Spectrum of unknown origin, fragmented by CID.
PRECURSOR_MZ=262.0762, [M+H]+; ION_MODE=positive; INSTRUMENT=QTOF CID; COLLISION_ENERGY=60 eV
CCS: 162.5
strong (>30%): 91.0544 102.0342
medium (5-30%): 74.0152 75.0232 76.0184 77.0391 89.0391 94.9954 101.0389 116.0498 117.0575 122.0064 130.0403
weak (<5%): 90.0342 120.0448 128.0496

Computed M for [M+H]+: 262.0762 - 1.0073 = 261.0689
Tolerance 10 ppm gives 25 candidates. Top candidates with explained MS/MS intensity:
C11H11N5OS +1.9 ppm, 100%
C8H12FN5O2S -2.5 ppm, 96%
C9H16N3O2PS -4.4 ppm, 95%
C13H12ClN3O +7.8 ppm, 94%
C12H12N3O2P +8.5 ppm, 94%
Fragments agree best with C11H11N5OS, which has 9 rings plus double bonds and a +1.9 ppm error.
Fragment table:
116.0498 C8H6N+, loss of C3H6N4OS
102.0342 C7H4N+, loss of C4H8N4OS
91.0544 C7H7+, loss of C4H5N5OS
89.0391 C7H5+, loss of C4H7N5OS
75.0232 C6H3+, loss of C5H9N5OS
Everything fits 4-{2-[(1-methyl-1H-1,2,3,4-tetrazol-5-yl)sulfanyl]ethoxy}benzonitrile, C11H11N5OS, SMILES Cn1nnnc1SCCOc1ccc(C#N)cc1.
